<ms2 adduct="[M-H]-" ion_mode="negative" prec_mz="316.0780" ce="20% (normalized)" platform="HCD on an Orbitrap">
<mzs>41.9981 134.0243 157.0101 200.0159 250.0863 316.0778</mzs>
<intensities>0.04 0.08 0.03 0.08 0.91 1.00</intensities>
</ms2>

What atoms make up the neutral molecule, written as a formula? C17H13F2NO3. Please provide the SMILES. O=C(NC1Cc2ccccc2C1)c1ccc2c(c1)OC(F)(F)O2.
